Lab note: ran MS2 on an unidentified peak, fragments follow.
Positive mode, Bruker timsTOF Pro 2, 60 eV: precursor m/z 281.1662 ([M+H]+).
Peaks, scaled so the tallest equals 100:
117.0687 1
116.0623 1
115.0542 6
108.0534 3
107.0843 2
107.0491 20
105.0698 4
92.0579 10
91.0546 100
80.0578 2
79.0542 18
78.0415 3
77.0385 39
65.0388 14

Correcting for [M+H]+, the parent compound comes out at 281.1662 - 1.0073 = 280.1589 Da.
Mass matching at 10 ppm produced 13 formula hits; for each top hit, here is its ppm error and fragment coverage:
C15H21FN2O2 +0.8 ppm, 98%
C16H25O2P -1.0 ppm, 92%
C17H25ClO -1.7 ppm, 89%
C18H20N2O +4.9 ppm, 92%
C15H24N2OS -7.2 ppm, 92%
The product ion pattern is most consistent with C15H21FN2O2 (mass error +0.8 ppm, RDBE 6).
Which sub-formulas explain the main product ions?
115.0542 C9H7+, loss of C6H15FN2O2
107.0491 C7H7O+, loss of C8H15FN2O
105.0698 C8H9+, loss of C7H13FN2O2
91.0546 C7H7+, loss of C8H15FN2O2; benzyl/tropylium
79.0542 C6H7+, loss of C9H15FN2O2
77.0385 C6H5+, loss of C9H17FN2O2; phenyl
65.0388 C5H5+, loss of C10H17FN2O2
Fragment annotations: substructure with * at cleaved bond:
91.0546 *Cc1ccccc1*
79.0542 *c1ccccc1*
77.0385 *c1ccccc1*
Identification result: N-[(2-ethoxyphenyl)methyl]-3-fluoro-N-methylpyrrolidine-3-carboxamide (C15H21FN2O2) with SMILES CCOc1ccccc1CN(C)C(=O)C1(F)CCNC1.
